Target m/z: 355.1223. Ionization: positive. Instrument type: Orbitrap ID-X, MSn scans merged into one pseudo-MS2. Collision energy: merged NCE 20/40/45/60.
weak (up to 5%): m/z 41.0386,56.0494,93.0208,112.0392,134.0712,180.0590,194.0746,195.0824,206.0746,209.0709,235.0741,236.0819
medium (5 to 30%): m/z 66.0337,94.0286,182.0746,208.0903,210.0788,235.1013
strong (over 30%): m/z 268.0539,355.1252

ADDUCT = [M+H]+
NEUTRAL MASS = 354.1150
CANDIDATE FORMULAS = C18H18N4O2S (-0.1 ppm), C9H20FN8O2PS (-0.4 ppm), C13H24ClF4O2P (+3.3 ppm), C15H25ClFO4P (-3.6 ppm); 47 CHNOPSFCl formulas within 5 ppm
FORMULA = C18H18N4O2S
SMILES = Cc1cc(-c2nc3ncccc3o2)ccc1NC(=S)NC(=O)C(C)C
